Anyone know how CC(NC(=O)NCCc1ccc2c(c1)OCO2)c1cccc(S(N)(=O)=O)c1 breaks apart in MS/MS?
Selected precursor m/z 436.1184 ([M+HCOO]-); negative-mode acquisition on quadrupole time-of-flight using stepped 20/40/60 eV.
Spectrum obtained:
Abundant	390.1134 [C18H20N3O5S-] 199.0549 [C8H11N2O2S-]
Less abundant	242.0606 [C9H12N3O3S-] 299.1411 [C17H19N2O3-] 225.0350 182.0290 [C8H8NO2S-] 152.0723 [C8H10NO2-] 135.0924 [C8H11N2-]
CCS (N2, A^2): 193.8
